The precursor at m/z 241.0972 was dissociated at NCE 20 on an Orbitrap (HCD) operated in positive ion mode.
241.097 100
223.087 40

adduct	[M+H]+
neutral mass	240.0899
candidate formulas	C14H12N2O2 (+0.2 ppm), C6H14ClFN6O (-1.0 ppm), C11H16ClF3 (+2.8 ppm); 9 CHNOPSFCl formulas within 5 ppm
formula	C14H12N2O2
fragments	223.087 C14H11N2O+
np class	Alkaloids; Tryptophan alkaloids; Carboline alkaloids
name	3-(9H-pyrido(3,4-b)indol-1-yl)propanoic acid
smiles	c1cccc2[nH]c3c(CCC(=O)O)nccc3c12
reported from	Picrasma quassioides, Eurycoma longifolia, Aerva lanata, Eurycoma harmandiana and 2 more
